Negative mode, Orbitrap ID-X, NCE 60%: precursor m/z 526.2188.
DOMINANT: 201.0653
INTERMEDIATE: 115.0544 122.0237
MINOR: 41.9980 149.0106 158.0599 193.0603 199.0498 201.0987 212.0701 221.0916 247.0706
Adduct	[M+HCOO]-
Candidate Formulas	C21H40ClN3O3S2 (+1.3 ppm), C26H31N3O6 (-1.4 ppm), C18H33ClFN7O5 (-2.0 ppm), C17H33F2N9OS2 (-2.4 ppm), C14H34F2N7O7P (-4.0 ppm); 101 CHNOPSFCl formulas within 5 ppm
Formula	C26H31N3O6
Class	Carboxylic acids and derivatives / Amino acids, peptides, and analogues
Smiles	CC(NC(=O)C1Cc2ccccc2CN1C(=O)OC(C)(C)C)C(=O)Nc1ccc2c(c1)OCCO2
